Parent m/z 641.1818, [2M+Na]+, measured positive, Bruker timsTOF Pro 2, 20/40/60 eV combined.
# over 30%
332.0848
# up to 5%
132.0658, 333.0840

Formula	C14H16FN3O2S
Precursor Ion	C28H32F2N6NaO4S2+
